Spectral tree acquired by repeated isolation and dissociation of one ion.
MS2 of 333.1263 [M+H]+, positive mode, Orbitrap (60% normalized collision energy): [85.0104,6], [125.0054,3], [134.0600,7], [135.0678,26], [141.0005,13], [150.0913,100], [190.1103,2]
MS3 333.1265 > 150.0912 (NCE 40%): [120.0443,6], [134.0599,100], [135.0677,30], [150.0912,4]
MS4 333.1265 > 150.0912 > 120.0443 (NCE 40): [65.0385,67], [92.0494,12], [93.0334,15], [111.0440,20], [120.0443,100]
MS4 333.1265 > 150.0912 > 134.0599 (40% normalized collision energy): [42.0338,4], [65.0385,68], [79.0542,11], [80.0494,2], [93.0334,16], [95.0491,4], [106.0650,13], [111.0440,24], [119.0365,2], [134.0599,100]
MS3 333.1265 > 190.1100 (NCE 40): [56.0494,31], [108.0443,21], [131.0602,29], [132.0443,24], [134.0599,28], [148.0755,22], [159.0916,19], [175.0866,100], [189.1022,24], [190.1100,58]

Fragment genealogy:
C17H21N2O3S+ -(C8H9NO2S)-> C9H12NO+ -(C2H6)-> C7H6NO+
C17H21N2O3S+ -(C8H9NO2S)-> C9H12NO+ -(CH4)-> C8H8NO+
C17H21N2O3S+ -(C6H7O2S)-> C11H14N2O+
1. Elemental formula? C17H20N2O3S
2. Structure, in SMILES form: COc1ccccc1N1CCN(Cc2ccsc2C(=O)O)CC1
